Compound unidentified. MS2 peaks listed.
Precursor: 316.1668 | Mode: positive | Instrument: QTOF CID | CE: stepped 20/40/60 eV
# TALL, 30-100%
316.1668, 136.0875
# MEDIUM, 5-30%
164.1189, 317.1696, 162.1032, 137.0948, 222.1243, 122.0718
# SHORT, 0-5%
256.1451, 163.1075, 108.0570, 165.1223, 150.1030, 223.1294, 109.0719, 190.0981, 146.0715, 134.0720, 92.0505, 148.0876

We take [M+H]+, so the intact neutral weighs 316.1668 - 1.0073 = 315.1595 Da.
10 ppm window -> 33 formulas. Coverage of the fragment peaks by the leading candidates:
C14H22FN3O4 +0.3 ppm, 85%
C17H21N3O3 +3.9 ppm, 86%
C11H22N7O2P +7.2 ppm, 88%
C10H18FN9O2 +8.8 ppm, 88%
Candidate C17H21N3O3 preferred (+3.9 ppm, RDBE 9); candidates such as C11H22N7O2P achieve the same coverage only with more heteroatom kinds.
Reading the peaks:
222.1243 C11H16N3O2+, loss of C6H6O
164.1189 C9H14N3+, loss of C8H8O3
162.1032 C9H12N3+, loss of C8H10O3
136.0875 C7H10N3+, loss of C10H12O3
122.0718 C6H8N3+, loss of C11H14O3
Assigned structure COC(=O)C1CCc2nnc(CCOc3ccccc3)n2CC1; molecular formula C17H21N3O3.
